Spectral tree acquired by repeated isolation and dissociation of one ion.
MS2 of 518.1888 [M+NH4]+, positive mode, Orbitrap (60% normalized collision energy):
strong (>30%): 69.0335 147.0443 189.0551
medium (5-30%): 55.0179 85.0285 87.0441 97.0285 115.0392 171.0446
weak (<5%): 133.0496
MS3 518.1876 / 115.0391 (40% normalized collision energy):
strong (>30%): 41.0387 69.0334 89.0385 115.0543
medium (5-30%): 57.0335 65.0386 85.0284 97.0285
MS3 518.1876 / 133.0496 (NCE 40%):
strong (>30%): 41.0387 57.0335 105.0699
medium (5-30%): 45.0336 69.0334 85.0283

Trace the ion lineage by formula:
C22H32NO13+, minus C17H25NO10 gives C5H7O3+
C22H32NO13+, minus C17H23NO9 gives C5H9O4+
- What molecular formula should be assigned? C22H28O13
- Which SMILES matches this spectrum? c12ccoc1cc(OC1OC(COC3OCC(O)(CO)C3O)C(O)C(O)C1O)c(CCC(=O)O)c2
